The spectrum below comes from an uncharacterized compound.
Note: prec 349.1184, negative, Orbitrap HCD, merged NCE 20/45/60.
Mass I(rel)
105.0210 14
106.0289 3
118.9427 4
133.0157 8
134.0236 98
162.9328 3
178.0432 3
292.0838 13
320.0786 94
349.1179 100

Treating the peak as [M-H]- leaves a neutral of 349.1184 + 1.0073 = 350.1257 Da.
Against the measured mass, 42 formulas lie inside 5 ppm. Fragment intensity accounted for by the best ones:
C15H18F4N2O3 +0.9 ppm, 97%
C12H22N4O6S -0.9 ppm, 97%
C10H16F2N8O4 -1.7 ppm, 97%
C20H18N2O4 -2.8 ppm, 96%
C11H20FN6O4P -3.1 ppm, 97%
Coverage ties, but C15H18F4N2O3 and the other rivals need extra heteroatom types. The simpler C20H18N2O4 is right (-2.8 ppm; RDBE 13).
Observed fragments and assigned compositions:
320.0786 C18H12N2O4-, loss of C2H5
292.0838 C17H12N2O3-, loss of C3H5O
Fragment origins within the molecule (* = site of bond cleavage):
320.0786 *Oc1cccc(-c2nc3c(c(=O)[nH]2)Cc2cccc(C)c2O3)c1O
292.0838 *c1cccc(-c2nc3c(c(=O)[nH]2)Cc2cccc(*)c2O3)c1O
These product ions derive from c1cc(C)c2c(c1)Cc1c(nc(-c3cccc(OCC)c3O)[nH]c1=O)O2, molecular formula C20H18N2O4.
